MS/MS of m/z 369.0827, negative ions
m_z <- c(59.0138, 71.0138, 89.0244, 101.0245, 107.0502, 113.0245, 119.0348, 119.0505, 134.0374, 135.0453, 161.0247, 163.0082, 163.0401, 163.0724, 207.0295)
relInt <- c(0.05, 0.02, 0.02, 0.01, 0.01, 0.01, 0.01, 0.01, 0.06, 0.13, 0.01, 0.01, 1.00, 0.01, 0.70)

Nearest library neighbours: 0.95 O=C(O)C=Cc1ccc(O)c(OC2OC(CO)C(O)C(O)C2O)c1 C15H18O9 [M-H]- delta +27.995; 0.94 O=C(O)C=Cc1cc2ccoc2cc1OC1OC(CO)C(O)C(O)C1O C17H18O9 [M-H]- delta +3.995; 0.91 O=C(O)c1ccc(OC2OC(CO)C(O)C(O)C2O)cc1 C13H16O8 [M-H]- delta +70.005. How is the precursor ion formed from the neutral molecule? [M-H]-. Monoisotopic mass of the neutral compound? 370.0900. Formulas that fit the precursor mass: C16H18O10 (-0.1 ppm), C12H14F4N4O5 (-0.2 ppm), C16H17F2N2O4P (+1.6 ppm), C9H15F5N4O6 (-3.2 ppm); 71 CHNOPSFCl formulas within 5 ppm. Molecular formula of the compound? C16H18O10. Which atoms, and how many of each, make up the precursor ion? C16H17O10-. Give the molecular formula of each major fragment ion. 207.0295 C10H7O5-, 163.0401 C9H7O3-, 135.0453 C8H7O2-, 134.0374 C8H6O2-, 59.0138 C2H3O2-. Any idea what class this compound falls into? Organic oxygen compounds > Organooxygen compounds > Carbohydrates and carbohydrate conjugates. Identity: Thyrsifloside. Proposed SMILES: O=C(O)C=Cc1cc2c(cc1OC1OC(CO)C(O)C(O)C1O)OCO2. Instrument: Orbitrap ID-X. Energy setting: NCE 30.
